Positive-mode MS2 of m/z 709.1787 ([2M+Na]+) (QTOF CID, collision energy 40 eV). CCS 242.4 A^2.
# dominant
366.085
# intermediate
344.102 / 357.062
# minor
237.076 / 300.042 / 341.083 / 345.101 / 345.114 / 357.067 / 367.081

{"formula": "C15H13F4N3O2", "precursor_ion": "C30H26F8N6NaO4+", "rdbe": "9"}
